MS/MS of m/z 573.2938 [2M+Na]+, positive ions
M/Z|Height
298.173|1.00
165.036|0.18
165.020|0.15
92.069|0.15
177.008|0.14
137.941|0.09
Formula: C16H21NO3
Smiles: CCCC1(CNC(=O)c2cccc3c2OCCO3)CC1
Instrument: Bruker timsTOF Pro 2
Collision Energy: 40 eV
Ccs: 291.1
